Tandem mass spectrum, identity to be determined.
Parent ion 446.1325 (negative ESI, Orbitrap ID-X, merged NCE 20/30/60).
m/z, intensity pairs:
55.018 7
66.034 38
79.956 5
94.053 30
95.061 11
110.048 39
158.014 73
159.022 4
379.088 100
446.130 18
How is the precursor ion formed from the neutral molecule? [M-H]-
Determine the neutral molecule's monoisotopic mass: 447.1399
Which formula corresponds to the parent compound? C20H25N5O3S2
Rings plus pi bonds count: 11
Structural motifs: amide, sulfonamide, piperazine, thiophene, pyrazole
State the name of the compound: EiM08-39276
Report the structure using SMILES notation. Cc1n[nH]c(C)c1S(=O)(=O)N1CCN(C(=O)CC(c2ccsc2)n2cccc2)CC1
